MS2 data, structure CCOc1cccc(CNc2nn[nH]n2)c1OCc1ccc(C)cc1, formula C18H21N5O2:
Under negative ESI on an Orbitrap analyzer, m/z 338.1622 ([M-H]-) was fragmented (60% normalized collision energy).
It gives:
+++ (>30%): 121.0289 | ++ (5-30%): 84.0310 / 42.0093 / 93.0340 / 161.0349 / 83.0232 | + (<5%): 136.0397 / 135.0319 / 41.0140 / 164.0709 / 122.0366
